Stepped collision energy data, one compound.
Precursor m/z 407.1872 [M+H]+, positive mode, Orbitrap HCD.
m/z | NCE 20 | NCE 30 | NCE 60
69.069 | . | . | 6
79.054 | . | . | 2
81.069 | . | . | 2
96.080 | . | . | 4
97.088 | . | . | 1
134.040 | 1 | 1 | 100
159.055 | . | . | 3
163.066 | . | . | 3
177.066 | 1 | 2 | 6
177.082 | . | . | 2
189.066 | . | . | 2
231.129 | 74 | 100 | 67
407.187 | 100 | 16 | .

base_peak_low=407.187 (C23H24FN4O2+); base_peak_high=134.040 (C8H5FN+)
{"formula": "C23H23FN4O2", "name": "3-fluoro-4-({4-[(7-methoxy-4-oxo-3,4-dihydroquinazolin-3-yl)methyl]piperidin-1-yl}methyl)benzonitrile", "smiles": "COc1ccc2c(=O)n(CC3CCN(Cc4ccc(C#N)cc4F)CC3)cnc2c1"}
